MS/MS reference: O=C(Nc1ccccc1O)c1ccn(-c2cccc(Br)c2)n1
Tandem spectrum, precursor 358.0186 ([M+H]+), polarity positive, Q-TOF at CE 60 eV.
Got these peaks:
248.9662:181[C10H6BrN2O+] 170.0477:78[C10H6N2O+] 154.9500:53[C6H4Br+] 143.0368:75 142.0530:999[C9H6N2+] 115.0418:636 114.0339:161
Collision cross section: 176.9
